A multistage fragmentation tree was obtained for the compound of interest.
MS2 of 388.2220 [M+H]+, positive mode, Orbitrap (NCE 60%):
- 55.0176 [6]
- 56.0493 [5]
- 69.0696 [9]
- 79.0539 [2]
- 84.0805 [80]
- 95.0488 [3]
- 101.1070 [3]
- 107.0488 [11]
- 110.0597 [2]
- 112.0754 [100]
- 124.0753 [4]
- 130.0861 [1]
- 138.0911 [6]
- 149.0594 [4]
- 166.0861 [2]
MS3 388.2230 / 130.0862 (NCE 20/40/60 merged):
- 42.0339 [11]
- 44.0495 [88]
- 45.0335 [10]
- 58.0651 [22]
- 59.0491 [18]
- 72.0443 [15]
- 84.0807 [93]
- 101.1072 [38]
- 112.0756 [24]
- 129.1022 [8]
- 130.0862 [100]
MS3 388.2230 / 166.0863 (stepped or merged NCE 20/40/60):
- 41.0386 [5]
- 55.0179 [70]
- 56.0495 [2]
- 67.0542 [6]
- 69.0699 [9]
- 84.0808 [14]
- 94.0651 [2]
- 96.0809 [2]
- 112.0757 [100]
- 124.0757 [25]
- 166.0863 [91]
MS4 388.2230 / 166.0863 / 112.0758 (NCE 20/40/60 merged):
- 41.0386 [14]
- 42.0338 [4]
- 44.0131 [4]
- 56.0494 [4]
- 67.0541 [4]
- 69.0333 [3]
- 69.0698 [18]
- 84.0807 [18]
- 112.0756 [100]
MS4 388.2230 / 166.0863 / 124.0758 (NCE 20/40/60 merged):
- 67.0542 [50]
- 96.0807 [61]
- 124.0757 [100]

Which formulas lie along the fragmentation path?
C21H30N3O4+, minus C15H18N2O2 gives C6H12NO2+
C21H30N3O4+, minus C12H18N2O2 gives C9H12NO2+, minus C3H2O gives C6H10NO+
C21H30N3O4+, minus C12H18N2O2 gives C9H12NO2+, minus C2H2O gives C7H10NO+
From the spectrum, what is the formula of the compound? C21H29N3O4. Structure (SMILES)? CC1(C)C(=O)NCCN1C(=O)C1CCCN(C(=O)CCOc2ccccc2)C1.
